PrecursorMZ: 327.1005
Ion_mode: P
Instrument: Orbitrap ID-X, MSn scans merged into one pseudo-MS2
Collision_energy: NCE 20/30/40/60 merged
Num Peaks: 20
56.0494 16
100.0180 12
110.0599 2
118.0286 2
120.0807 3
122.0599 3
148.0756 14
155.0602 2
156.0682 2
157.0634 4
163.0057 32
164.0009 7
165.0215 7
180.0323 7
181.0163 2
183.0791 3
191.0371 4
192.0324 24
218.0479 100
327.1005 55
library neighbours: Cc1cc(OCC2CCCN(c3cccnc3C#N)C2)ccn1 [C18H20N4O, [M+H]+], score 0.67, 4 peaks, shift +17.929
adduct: [M+H]+
candidate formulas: C12H20FO7P (+0.5 ppm), C17H15ClN4O (-0.7 ppm), C15H19O6P (+4.0 ppm), C10H12ClFN10 (+4.1 ppm), C13H21F2O3PS (+4.6 ppm); 37 CHNOPSFCl formulas within 5 ppm
formula: C17H15ClN4O
smiles: Cc1cc(OC2CN(c3ncnc4ccc(Cl)cc34)C2)ccn1
